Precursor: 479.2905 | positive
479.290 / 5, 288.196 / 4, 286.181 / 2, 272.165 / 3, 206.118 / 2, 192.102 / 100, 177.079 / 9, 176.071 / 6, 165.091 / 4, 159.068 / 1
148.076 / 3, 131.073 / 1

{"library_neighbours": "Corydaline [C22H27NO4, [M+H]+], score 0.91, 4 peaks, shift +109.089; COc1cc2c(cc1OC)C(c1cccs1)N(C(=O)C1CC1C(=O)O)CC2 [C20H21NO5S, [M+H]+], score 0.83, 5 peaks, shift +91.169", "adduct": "[M+H]+", "formula": "C29H38N2O4", "precursor_ion": "C29H39N2O4+", "class": "Organoheterocyclic compounds > Tetrahydroisoquinolines", "groups": "methoxy; secondary amine; tertiary amine; benzene ring", "smiles": "N12CCc3cc(OC)c(OC)cc3C1CC(CC1NCCc3cc(OC)c(OC)cc31)=C(CC)C2", "name": "Dehydroemetine", "instrument": "Orbitrap ID-X", "collision_energy": "merged NCE 20/30/60"}
